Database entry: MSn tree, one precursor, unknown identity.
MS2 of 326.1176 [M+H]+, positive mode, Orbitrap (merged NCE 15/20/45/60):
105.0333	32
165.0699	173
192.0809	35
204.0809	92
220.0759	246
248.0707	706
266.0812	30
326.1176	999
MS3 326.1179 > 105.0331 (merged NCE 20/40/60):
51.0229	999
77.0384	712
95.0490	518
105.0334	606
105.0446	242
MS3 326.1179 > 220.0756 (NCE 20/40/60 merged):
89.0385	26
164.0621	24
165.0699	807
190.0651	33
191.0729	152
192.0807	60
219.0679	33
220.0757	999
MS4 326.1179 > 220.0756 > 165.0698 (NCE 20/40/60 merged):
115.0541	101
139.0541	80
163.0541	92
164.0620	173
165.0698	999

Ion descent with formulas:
C22H16NO2+ -(C15H11NO)-> C7H5O+
C22H16NO2+ -(C7H6O)-> C15H10NO+ -(C2HNO)-> C13H9+
- what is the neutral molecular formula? C22H15NO2
- Structure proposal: O=C(c1ccccc1)c1c(-c2ccccc2)[nH]c2ccccc2c1=O
